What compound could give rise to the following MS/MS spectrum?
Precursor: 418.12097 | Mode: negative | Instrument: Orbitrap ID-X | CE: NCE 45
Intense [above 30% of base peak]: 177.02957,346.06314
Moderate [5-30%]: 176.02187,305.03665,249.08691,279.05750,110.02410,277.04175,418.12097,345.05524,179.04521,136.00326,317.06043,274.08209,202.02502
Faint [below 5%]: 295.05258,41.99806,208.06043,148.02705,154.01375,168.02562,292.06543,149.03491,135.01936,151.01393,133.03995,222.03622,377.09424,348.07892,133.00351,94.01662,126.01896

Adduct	[M-H]-
Formula	C20H19F2N3O5
Smiles	CC1CCOC2Cn3cc(C(=O)NCc4ccc(F)cc4F)c(=O)c(O)c3C(=O)N12
Name	Dolutegravir
